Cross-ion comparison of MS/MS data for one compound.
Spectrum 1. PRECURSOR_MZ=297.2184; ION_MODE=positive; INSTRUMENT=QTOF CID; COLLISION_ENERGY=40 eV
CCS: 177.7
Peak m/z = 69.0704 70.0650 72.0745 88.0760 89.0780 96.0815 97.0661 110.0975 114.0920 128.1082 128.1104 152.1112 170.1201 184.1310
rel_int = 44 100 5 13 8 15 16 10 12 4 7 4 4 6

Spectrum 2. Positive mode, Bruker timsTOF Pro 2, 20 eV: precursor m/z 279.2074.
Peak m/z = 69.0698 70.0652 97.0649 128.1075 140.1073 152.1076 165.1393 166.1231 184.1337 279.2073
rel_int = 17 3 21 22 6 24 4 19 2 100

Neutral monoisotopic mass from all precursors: 296.2111 from 297.2184 as [M+H]+, 296.2107 from 279.2074 as [M+H-H2O]+.
- Elemental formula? C16H28N2O3
- What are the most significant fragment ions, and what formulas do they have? from the [M+H-H2O]+ precursor, 166.1231 C10H16NO+, 152.1076 C9H14NO+, 128.1075 C7H14NO+, 97.0649 C6H9O+, 69.0698 C5H9+
- In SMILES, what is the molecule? CN(CC(O)CNC(=O)C1(C)CCC1)C(=O)C1(C)CCC1
- Known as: N-{2-hydroxy-3-[(1-methylcyclobutyl)formamido]propyl}-N,1-dimethylcyclobutane-1-carboxamide
